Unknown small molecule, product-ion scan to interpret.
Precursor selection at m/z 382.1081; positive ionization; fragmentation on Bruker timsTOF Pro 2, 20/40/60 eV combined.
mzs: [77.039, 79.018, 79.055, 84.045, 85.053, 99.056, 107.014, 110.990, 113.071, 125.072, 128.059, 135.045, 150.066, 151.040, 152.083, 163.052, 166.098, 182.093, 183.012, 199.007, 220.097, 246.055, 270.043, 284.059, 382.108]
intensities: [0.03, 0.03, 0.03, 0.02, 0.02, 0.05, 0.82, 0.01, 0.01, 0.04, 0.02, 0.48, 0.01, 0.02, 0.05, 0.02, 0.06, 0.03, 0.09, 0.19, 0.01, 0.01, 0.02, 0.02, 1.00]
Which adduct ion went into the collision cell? [M+H]+. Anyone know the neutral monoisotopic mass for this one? 381.0995. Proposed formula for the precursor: C16H20N3O6S+. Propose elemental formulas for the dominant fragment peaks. 199.007 C8H7O4S+; 183.012 C8H7O3S+; 166.098 C8H12N3O+; 135.045 C8H7O2+; 107.014 C6H3O2+. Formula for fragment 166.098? C8H12N3O+. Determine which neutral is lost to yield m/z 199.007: C8H13N3O2. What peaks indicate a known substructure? 77.039 = phenyl. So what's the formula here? C16H19N3O6S. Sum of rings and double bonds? 9. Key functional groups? sulfonamide; benzene ring; morpholine. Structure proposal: CCc1nnc(C2CN(S(=O)(=O)c3cccc4c3OCCO4)CCO2)o1. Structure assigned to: 4-(2,3-dihydro-1,4-benzodioxine-5-sulfonyl)-2-(5-ethyl-1,3,4-oxadiazol-2-yl)morpholine.
